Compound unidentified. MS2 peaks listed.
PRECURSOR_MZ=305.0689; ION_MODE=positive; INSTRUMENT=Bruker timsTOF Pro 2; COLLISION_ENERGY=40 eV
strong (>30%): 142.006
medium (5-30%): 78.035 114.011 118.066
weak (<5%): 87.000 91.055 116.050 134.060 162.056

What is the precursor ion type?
[M+H]+
Which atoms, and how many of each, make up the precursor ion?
C15H14ClN2O3+
Annotate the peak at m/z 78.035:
C5H4N+
From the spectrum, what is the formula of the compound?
C15H13ClN2O3
Total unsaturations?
10
Which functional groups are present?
carboxylic acid; amide; benzene ring; aryl chloride
Deduced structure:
Cn1cc(Cl)cc1C(=O)N1CC(C(=O)O)c2ccccc21
